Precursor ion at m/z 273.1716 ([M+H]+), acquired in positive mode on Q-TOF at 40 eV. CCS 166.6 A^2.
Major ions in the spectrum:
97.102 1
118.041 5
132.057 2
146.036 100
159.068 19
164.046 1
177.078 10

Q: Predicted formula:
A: C15H20N4O
Q: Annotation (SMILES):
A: CC1CCCCC1N(C)C(=O)c1cn2cccnc2n1
Q: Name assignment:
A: N-methyl-N-(2-methylcyclohexyl)imidazo[1,2-a]pyrimidine-2-carboxamide
